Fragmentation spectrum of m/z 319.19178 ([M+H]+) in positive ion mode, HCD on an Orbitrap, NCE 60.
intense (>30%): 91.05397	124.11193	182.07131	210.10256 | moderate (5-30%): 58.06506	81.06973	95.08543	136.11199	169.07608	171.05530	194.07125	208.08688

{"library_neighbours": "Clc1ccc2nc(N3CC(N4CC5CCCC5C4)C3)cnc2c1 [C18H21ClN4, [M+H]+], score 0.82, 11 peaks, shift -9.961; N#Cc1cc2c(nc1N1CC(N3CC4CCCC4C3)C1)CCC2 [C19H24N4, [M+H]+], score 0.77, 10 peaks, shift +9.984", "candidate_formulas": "C20H22N4 (+0.2 ppm), C16H27FO5 (+0.8 ppm), C17H31FS2 (-1.9 ppm), C9H25ClF2N8 (-4.3 ppm); 9 CHNOPSFCl formulas within 5 ppm", "formula": "C20H22N4", "fragments": "210.10256 C13H12N3+; 182.07131 C11H8N3+; 136.11199 C9H14N+; 124.11193 C8H14N+; 91.05397 C7H7+", "smiles": "N#Cc1cc(N2CC(N3CC4CCCC4C3)C2)nc2ccccc12"}
